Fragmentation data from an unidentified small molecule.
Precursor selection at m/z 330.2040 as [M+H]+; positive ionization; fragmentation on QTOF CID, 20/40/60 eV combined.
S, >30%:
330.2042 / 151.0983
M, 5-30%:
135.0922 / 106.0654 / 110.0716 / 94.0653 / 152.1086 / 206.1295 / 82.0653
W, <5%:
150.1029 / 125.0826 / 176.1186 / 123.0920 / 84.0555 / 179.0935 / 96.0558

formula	C16H23N7O
smiles	Cc1nnc2n1CC(C(=O)NCc1cccc(N(C)C)n1)N(C)C2
